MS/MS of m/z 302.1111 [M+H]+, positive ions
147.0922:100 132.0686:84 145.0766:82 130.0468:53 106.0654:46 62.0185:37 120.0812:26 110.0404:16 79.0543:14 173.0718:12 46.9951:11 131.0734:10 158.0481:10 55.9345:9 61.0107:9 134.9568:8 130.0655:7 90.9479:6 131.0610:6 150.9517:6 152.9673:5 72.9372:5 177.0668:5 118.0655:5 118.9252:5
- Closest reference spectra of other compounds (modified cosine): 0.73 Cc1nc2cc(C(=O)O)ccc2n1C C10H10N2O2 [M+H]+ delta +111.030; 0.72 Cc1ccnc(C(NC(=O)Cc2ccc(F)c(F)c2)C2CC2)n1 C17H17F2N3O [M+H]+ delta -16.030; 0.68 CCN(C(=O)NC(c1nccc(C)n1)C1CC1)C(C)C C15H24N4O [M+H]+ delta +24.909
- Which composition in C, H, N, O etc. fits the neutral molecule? C16H13F2N3O
- What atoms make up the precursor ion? C16H14F2N3O+
- Anyone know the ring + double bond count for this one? 11
- Structural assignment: Cn1cc(NC(=O)Nc2ccc(F)c(F)c2)c2ccccc21
- Instrument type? Orbitrap ID-X
- CE: 60% (normalized)
